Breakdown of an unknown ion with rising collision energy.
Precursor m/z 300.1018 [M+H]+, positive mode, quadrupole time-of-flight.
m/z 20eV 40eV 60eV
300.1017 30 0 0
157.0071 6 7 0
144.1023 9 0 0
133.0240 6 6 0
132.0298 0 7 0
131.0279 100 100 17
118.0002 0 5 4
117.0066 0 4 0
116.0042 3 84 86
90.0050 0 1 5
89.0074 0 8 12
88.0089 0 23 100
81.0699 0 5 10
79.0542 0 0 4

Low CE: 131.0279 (C4H7N2OS+) most intense. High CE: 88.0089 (C2H4N2S+) most intense.
1. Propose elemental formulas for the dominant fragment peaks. 131.0279 C4H7N2OS+; 116.0042 C3H4N2OS+; 88.0089 C2H4N2S+; 81.0699 C6H9+
2. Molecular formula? C12H17N3O4S
3. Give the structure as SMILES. COc1cnc(NC(=O)NC2CCC(C(=O)O)CC2)s1
